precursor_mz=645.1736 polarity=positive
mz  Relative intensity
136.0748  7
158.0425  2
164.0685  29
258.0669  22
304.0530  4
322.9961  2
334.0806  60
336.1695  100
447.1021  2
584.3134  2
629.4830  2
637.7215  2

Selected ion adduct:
[2M+Na]+
Which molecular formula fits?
C15H18ClNO4
Propose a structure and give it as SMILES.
COCC1(C(=O)O)CCCN1C(=O)c1ccc(C)c(Cl)c1
Instrument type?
Bruker timsTOF Pro 2
Which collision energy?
60 eV
CCS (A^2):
241.7
